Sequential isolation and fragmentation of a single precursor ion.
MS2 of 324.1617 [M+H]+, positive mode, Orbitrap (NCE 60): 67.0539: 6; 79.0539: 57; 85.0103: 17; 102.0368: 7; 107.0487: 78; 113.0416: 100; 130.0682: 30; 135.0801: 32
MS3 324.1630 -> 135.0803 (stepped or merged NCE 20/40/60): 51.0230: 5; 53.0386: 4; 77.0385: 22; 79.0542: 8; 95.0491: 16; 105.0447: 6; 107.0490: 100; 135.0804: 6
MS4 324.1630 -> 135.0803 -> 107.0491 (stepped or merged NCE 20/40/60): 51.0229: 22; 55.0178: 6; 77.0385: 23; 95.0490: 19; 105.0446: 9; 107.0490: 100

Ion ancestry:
C17H26NO3S+ -(C8H15NO2S)-> C9H11O+ -(C2H4)-> C7H7O+
Q: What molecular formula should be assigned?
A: C17H25NO3S
Q: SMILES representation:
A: CCOc1ccc(CC(=O)NCC2(OC)CCSCC2)cc1
